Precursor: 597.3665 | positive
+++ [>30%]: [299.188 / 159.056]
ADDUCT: [2M+H]+
NEUTRAL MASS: 298.1794
FORMULA: C17H22N4O
FRAGMENTS: 299.188 C17H23N4O+; 159.056 C9H7N2O+
SMILES: Cn1cnc2cc(C(=O)N3CCN4CCCCC4C3)ccc21
NAME: 1-methyl-5-{octahydro-1H-pyrido[1,2-a]pyrazine-2-carbonyl}-1H-1,3-benzodiazole
INSTRUMENT: Bruker timsTOF Pro 2
COLLISION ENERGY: 40 eV
CCS: 251.8
